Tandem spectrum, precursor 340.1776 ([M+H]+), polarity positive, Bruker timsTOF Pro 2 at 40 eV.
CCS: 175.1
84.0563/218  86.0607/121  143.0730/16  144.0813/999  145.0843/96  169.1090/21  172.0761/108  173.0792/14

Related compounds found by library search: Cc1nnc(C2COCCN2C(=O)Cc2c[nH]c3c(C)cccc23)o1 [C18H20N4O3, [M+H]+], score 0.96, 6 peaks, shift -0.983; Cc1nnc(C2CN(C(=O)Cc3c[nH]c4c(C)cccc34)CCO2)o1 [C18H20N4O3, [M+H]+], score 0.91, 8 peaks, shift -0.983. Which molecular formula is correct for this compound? C18H21N5O2. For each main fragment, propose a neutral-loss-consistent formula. 144.0813 C10H10N+; 86.0607 C4H8NO+; 84.0563 C3H6N3+. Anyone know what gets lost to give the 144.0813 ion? C8H12N4O2. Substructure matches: amide; benzene ring; indole; morpholine. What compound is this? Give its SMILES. Cc1cccc2[nH]cc(CC(=O)N3CCOCC3c3ncnn3C)c12.
